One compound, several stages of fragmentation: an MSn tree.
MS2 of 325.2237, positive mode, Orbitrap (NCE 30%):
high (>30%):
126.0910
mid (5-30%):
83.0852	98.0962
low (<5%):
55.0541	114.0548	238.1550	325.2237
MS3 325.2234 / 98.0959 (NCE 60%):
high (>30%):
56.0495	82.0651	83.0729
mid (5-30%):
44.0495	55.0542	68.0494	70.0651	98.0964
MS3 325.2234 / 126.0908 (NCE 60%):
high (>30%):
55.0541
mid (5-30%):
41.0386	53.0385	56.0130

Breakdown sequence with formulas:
C16H29N4O3+, minus C10H17N3O3 gives C6H12N+
C16H29N4O3+, minus C9H17N3O2 gives C7H12NO+
ADDUCT: [M+H]+
FORMULA: C16H28N4O3
SMILES: O=C(N1CCCCCC1)N1CCN(C(=O)N2CCOCC2)CC1
